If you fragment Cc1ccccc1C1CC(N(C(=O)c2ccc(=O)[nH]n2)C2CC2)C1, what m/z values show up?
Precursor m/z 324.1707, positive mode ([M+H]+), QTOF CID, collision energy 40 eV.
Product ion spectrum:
Ion m/z,rel_int,assignment
91.054,23,C7H7+
95.024,5,C4H3N2O+
103.054,6,C8H7+
105.070,90,C8H9+
115.055,19,C9H7+
116.062,6,C9H8+
117.070,54,C9H9+
123.019,21,C5H3N2O2+
127.054,2,C10H7+
128.062,14,C10H8+
129.070,19,C10H9+
130.078,76,C10H10+
143.086,21,C11H11+
145.102,100,C11H13+
162.067,4,C8H8N3O+
180.077,5,C8H10N3O2+
